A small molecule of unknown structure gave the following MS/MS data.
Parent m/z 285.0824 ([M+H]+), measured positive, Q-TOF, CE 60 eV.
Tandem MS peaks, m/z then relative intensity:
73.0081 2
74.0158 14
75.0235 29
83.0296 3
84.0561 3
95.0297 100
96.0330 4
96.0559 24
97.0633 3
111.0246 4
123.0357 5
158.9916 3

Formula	C11H13FN4O2S
Groups	sulfonamide; benzene ring; aryl fluoride
Smiles	O=S(=O)(c1ccccc1F)N(C)Cc1ncnn1C
